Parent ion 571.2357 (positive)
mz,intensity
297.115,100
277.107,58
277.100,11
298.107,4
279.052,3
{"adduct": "[2M+Na]+", "formula": "C14H15FN4O", "precursor_ion": "C28H30F2N8NaO2+", "instrument": "Bruker timsTOF Pro 2", "collision_energy": "60 eV", "ccs": "245.3"}
